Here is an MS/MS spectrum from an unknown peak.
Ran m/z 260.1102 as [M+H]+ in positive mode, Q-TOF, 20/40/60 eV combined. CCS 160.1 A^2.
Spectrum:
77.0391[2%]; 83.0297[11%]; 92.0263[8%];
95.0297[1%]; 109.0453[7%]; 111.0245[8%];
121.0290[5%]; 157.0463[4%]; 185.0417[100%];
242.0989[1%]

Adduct [M+H]+ -> M = 260.1102 - 1.0073 = 259.1029 Da
Taking C12H15F2NO3 from the 14 candidates at 10 ppm (+3.6 ppm error, RDBE 5).
Product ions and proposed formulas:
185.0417 C9H7F2O2+, loss of C3H9NO
157.0463 C8H7F2O+, loss of C4H9NO2
109.0453 C7H6F+, loss of C5H10FNO3
Proposed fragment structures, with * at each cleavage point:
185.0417 *C(=O)c1ccc(OCC(F)F)cc1
157.0463 *c1ccc(OCC(F)F)cc1
The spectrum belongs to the C12H15F2NO3 compound CC(O)CNC(=O)c1ccc(OCC(F)F)cc1.
